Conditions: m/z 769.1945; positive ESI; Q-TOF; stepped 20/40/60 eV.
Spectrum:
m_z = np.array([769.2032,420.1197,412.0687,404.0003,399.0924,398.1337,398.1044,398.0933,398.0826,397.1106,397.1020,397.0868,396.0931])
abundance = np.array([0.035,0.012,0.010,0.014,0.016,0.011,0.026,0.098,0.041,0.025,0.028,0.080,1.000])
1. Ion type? [2M+Na]+
2. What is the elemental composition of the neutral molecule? C17H19N5OS2
3. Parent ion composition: C34H38N10NaO2S4+
